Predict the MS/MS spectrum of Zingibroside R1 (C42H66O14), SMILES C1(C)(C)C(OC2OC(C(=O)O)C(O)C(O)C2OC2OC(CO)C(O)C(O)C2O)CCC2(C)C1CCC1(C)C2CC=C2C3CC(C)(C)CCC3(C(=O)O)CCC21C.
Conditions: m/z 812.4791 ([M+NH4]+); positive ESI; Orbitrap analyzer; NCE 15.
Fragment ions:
```text
439.3567		999 <C30H47O2+>
191.1788		122 <C14H23+>
247.1686		101 <C16H23O2+>
321.0816		92 <C12H17O10+>
163.0595		73 <C6H11O5+>
145.0489		62 <C6H9O4+>
205.1945		59 <C15H25+>
393.3506		48 <C29H45+>
```
